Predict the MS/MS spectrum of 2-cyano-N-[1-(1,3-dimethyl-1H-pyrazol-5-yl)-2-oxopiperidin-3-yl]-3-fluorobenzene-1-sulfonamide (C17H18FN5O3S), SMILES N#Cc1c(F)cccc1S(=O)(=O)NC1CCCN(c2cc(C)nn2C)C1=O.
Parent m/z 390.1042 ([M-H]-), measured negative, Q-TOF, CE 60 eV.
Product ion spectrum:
strong (>30%): 120.026 [C7H3FN-]
medium (5-30%): 95.049 110.072 [C5H8N3-] 135.037 175.069
weak (<5%): 115.031 136.020 183.985
